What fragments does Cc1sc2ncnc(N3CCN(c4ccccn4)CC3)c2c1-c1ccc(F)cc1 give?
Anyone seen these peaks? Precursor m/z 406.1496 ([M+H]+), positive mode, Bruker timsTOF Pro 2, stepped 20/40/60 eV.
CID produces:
78.034:6 121.076:16 132.069:2 147.092:20 189.018:3 216.028:4 218.043:2 242.031:3 243.038:6 286.081:100 288.080:7 406.150:78
Collision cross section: 193.7
